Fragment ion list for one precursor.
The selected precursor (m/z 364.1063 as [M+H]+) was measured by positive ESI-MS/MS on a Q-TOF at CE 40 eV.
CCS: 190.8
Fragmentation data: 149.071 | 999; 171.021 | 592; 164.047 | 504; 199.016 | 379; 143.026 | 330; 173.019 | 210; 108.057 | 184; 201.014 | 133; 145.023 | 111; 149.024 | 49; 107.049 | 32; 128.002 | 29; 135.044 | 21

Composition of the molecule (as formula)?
C17H18ClN3O4
2D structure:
COc1ccc(C(NC(=O)c2cc(C3CC3)n(C)n2)C(=O)O)cc1Cl
